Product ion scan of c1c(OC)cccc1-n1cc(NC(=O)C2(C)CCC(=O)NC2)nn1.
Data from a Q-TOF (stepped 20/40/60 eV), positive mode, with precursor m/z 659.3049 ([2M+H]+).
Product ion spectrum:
m/z 112.077 (3)[C6H10NO+] 146.061 (10) 191.094 (21)[C9H11N4O+] 330.157 (100)[C16H20N5O3+].
CCS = 258.9
